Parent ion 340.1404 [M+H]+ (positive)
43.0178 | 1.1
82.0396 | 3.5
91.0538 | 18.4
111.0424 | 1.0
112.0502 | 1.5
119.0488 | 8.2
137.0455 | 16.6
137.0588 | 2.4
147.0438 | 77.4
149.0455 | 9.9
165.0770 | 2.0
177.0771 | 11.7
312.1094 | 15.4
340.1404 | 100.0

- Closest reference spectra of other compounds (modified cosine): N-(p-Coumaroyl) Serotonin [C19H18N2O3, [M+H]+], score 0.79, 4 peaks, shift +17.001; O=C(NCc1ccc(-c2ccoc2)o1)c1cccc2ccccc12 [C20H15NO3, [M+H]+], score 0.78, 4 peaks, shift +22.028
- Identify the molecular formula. C17H17N5O3
- Looking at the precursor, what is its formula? C17H18N5O3+
- Write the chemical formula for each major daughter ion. 312.1094 C15H14N5O3+, 177.0771 C8H9N4O+, 149.0455 C6H5N4O+, 147.0438 C9H7O2+, 137.0455 C5H5N4O+, 119.0488 C8H7O+, 91.0538 C7H7+
- In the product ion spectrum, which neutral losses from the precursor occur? C2H4 (ethylene) to 312.1094
- Compound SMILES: CCOc1nccn2c(CNC(=O)c3ccc(C(C)=O)cc3)nnc12
- MS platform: Orbitrap ID-X
- Which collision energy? merged NCE 15/20/30/60
